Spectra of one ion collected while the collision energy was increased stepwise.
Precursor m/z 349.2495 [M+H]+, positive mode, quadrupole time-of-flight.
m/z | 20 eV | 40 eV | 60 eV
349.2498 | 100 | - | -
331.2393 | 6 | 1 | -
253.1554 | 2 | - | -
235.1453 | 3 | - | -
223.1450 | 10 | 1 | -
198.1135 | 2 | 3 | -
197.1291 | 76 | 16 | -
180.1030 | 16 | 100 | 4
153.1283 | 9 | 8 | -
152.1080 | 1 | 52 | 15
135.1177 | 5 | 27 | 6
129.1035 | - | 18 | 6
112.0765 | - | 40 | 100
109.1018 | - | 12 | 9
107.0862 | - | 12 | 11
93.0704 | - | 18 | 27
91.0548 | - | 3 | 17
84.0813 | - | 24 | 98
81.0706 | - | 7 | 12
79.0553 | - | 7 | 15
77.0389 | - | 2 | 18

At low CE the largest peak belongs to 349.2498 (C20H33N2O3+); by high CE, 112.0765 (C6H10NO+) is largest.
1. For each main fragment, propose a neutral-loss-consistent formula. 197.1291 C10H17N2O2+, 180.1030 C10H14NO2+, 152.1080 C9H14NO+, 135.1177 C10H15+, 129.1035 C6H13N2O+, 112.0765 C6H10NO+, 109.1018 C8H13+, 107.0862 C8H11+
2. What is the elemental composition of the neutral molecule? C20H32N2O3
3. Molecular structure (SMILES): O=C(NC1CCOC2(CCCCC2)C1)C1CCCN(C(=O)C2CC2)C1
